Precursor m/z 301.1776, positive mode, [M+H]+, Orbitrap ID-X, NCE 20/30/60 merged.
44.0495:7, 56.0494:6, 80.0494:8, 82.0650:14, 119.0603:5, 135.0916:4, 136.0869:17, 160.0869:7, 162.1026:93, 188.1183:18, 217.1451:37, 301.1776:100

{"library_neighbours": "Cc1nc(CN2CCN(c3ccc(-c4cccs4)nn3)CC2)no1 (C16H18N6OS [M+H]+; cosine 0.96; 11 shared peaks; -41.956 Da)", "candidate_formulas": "C17H23F3O (+0.7 ppm), C15H20N6O (+1.5 ppm), C12H21FN6O2 (-2.3 ppm), C14H24F4O2 (-3.1 ppm), C15H28N2S2 (+3.1 ppm); 10 CHNOPSFCl formulas within 5 ppm", "formula": "C15H20N6O", "precursor_ion": "C15H21N6O+", "fragments": "217.1451 C12H17N4+; 188.1183 C11H14N3+; 162.1026 C9H12N3+; 136.0869 C7H10N3+; 82.0650 C5H8N+", "groups": "tertiary amine; piperazine", "smiles": "Cc1nc(CN2CCN(c3ccc(C4CC4)nn3)CC2)no1"}
